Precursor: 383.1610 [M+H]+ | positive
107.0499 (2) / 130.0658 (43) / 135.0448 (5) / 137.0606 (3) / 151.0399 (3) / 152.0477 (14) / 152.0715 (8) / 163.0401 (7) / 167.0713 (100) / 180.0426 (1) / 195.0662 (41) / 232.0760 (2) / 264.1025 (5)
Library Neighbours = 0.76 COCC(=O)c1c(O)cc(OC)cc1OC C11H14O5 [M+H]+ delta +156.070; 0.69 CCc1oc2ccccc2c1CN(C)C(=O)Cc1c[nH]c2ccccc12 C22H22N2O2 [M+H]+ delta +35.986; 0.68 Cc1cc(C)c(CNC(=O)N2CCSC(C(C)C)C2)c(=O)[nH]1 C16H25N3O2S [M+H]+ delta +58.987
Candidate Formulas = C14H20ClFN10 (-2.0 ppm), C21H22N2O5 (+2.2 ppm), C14H25ClF2N6S (+5.0 ppm), C18H26N2O5S (-6.6 ppm), C24H24F2S (-7.7 ppm); 108 CHNOPSFCl formulas within 10 ppm
Formula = C21H22N2O5
Diagnostic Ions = 130.0658 = indolylmethyl (quinolinium)
Groups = ester; amide; phenol; methoxy; benzene ring; indole
Smiles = COC(=O)C(NC(=O)CCc1c[nH]c2ccccc12)c1ccc(OC)c(O)c1
Instrument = Bruker timsTOF Pro 2
Collision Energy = 40 eV
Ccs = 185.5
